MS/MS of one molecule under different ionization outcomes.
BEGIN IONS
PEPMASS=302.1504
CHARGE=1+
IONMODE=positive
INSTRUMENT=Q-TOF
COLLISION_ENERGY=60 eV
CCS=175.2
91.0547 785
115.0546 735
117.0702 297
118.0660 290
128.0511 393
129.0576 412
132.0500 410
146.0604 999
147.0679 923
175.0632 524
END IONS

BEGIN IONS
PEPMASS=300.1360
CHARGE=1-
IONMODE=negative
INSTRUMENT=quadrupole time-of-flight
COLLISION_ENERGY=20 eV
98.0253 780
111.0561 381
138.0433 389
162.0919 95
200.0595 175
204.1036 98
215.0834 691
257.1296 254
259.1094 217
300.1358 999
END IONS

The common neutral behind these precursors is 301.1431 from 302.1504 as [M+H]+, 301.1433 from 300.1360 as [M-H]-.
Question: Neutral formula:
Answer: C16H19N3O3
Question: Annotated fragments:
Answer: from the [M+H]+ precursor, 175.0632 C10H9NO2+; 147.0679 C9H9NO+; 146.0604 C9H8NO+; 115.0546 C9H7+; 91.0547 C7H7+
Question: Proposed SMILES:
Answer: COc1cccc2c1CCN(C(=O)Nc1c(C)noc1C)C2
